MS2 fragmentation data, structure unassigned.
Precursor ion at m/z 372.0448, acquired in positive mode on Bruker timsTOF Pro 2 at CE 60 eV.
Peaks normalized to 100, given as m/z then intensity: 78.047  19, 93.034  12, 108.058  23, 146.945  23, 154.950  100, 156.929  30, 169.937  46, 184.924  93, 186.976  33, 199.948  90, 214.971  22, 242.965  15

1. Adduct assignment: [M+H]+
2. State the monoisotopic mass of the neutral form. 371.0368
3. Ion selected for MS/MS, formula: C15H19BrNO5+
4. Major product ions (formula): 242.965 C9H8BrO3+; 214.971 C8H8BrO2+; 199.948 C7H5BrO2+; 186.976 C7H8BrO+; 169.937 C6H3BrO+; 154.950 C6H4Br+; 108.058 C7H8O+; 78.047 C6H6+
5. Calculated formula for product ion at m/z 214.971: C8H8BrO2+
6. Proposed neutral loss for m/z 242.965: C6H11NO2
7. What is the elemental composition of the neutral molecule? C15H18BrNO5
8. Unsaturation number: 7
9. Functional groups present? carboxylic acid, amide, methoxy, benzene ring, piperidine, aryl bromide
10. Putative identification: 1-(4-bromo-3,5-dimethoxybenzoyl)piperidine-4-carboxylic acid
11. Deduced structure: COc1cc(C(=O)N2CCC(C(=O)O)CC2)cc(OC)c1Br
